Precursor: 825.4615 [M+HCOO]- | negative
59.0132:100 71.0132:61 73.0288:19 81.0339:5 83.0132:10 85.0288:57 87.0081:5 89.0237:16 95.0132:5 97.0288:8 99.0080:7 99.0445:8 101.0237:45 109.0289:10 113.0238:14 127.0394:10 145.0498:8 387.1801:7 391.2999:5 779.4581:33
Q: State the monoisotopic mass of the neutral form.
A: 780.4660
Q: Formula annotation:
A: C42H68O13
Q: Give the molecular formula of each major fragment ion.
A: 779.4581 C42H67O13-; 113.0238 C5H5O3-; 101.0237 C4H5O3-; 89.0237 C3H5O3-; 85.0288 C4H5O2-; 73.0288 C3H5O2-; 71.0132 C3H3O2-; 59.0132 C2H3O2-
Q: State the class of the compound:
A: Prenol lipids
Q: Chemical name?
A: saikosaponin B
Q: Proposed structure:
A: CC1OC(OC2CCC3(C)C(CCC4(C)C3C=CC3=C5CC(C)(C)CCC5(CO)C(O)CC34C)C2(C)CO)C(O)C(OC2OC(CO)C(O)C(O)C2O)C1O
Q: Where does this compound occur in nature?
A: Bupleurum falcatum, Bupleurum smithii and others
Q: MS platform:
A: Orbitrap ID-X
Q: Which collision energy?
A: stepped or merged NCE 15/20/60
